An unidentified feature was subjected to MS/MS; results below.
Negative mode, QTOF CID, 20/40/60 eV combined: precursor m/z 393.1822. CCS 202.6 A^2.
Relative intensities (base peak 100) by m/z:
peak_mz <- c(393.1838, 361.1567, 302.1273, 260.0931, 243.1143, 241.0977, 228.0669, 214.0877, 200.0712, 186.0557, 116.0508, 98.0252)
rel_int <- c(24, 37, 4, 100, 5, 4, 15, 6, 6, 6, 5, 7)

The [M-H]- assignment implies a neutral mass of 393.1822 + 1.0073 = 394.1895 Da.
Q: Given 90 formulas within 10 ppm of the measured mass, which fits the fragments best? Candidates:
C23H26N2O4 +0.6 ppm, 100%
C16H26N8O2S -1.2 ppm, 100%
C20H27FN2O5 -2.3 ppm, 100%
Rather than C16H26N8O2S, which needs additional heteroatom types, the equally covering C23H26N2O4 is selected (+0.6 ppm, RDBE 12).
Main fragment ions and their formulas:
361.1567 C22H21N2O3-, loss of methanol (CH4O)
260.0931 C14H14NO4-, loss of C9H11N
228.0669 C13H10NO3-, loss of C10H15NO
200.0712 C12H10NO2-, loss of C11H15NO2
98.0252 C4H4NO2-, loss of C19H21NO2
Parts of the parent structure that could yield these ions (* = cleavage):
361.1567 *C(=O)C(Cc1ccccc1)NC(=O)C1CC(=O)N(c2cccc(C)c2C)C1
260.0931 *C(=O)CC(*)C(=O)NC(Cc1ccccc1)C(=O)OC
Our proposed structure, COC(=O)C(Cc1ccccc1)NC(=O)C1CC(=O)N(c2cccc(C)c2C)C1, matches the formula C23H26N2O4.
